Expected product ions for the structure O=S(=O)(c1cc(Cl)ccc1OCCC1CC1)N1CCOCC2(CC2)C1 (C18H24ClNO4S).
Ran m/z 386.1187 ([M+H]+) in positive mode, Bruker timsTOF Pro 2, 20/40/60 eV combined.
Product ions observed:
         mass    norm. int.           Ion
      67.0553           7.4         C5H7+
      69.0708          21.9         C5H9+
      82.0659          13.8        C5H8N+
      96.0813          43.4       C6H10N+
      99.0003          11.5       C5H4Cl+
     110.0970          11.3       C7H12N+
     114.9950           8.8
     126.0918          10.1      C7H12NO+
     127.0997          41.0      C7H13NO+
     128.1075          23.2      C7H14NO+
     142.9901          25.1
     146.9676           9.5     C5H4ClOS+
     174.9624          13.6    C6H4ClO2S+
     233.9991          45.1   C8H9ClNO3S+
     252.0097          12.8
     302.0618         100.0 C13H17ClNO3S+
     318.0568          14.3 C13H17ClNO4S+
     386.1191          12.7 C18H25ClNO4S+
